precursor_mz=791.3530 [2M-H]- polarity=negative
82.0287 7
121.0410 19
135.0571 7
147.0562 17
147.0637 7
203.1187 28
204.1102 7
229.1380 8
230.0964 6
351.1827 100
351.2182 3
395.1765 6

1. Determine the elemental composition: C21H24N4O4
2. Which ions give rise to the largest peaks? 351.1827 C20H23N4O2-, 203.1187 C12H15N2O-, 147.0562 C8H7N2O-, 121.0410 C6H5N2O-, 82.0287 C4H4NO-
3. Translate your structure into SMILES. CCc1ccccc1NC(=O)CN1CCN(C(=O)c2ccc(C(=O)O)nc2)CC1
4. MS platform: Bruker timsTOF Pro 2
5. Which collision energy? 60 eV
